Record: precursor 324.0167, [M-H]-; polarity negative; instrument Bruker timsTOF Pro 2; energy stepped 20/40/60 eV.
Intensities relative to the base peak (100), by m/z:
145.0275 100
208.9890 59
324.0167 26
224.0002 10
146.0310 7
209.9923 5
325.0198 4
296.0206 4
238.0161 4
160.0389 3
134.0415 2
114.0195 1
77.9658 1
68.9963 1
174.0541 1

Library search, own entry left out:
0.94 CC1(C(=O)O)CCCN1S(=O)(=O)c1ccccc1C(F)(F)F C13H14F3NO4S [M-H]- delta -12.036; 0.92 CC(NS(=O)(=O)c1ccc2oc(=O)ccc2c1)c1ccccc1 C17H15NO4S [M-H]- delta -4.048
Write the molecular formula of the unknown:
C11H10F3NO5S
Best-matching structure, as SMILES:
O=C(O)C1(O)CN(S(=O)(=O)c2ccccc2C(F)(F)F)C1
